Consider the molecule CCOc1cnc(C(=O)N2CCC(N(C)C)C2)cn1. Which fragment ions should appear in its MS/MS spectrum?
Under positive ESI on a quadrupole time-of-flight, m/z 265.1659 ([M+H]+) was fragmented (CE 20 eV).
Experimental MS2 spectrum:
Large (over 30%) at m/z 151.0509 220.1088 237.1351 265.1665.
Medium (5 to 30%) at m/z 123.0560.
Small (up to 5%) at m/z 98.0977 123.0196 169.0614 202.0976 219.1245.
Collision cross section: 163.7
